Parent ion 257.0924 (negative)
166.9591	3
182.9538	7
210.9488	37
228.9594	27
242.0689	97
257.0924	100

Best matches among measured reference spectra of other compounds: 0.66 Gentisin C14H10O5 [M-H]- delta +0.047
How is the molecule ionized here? [M-H]-
Suggest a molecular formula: C14H14N2O3
Suggested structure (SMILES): C(=O)(NC1CC1)c1cc2cc(OC)ccc2[nH]c1=O
Which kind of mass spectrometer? Orbitrap ID-X
Energy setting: NCE 20%
